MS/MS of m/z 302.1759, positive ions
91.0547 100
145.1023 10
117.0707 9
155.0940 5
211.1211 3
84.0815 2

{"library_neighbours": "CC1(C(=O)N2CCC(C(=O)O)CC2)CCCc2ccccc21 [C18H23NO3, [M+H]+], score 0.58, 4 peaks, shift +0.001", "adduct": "[M+H]+", "candidate_formulas": "C13H26F3NOS (-0.3 ppm), C11H23N7OS (+0.5 ppm), C18H23NO3 (+2.8 ppm), C8H21F2N7O3 (+4.1 ppm), C13H23F4NO2 (+7.1 ppm); 17 CHNOPSFCl formulas within 10 ppm", "formula": "C18H23NO3", "smiles": "CC1(C(=O)O)CCN(C(=O)C2(Cc3ccccc3)CCC2)C1", "instrument": "Bruker timsTOF Pro 2", "collision_energy": "40 eV", "ccs": "166.9"}
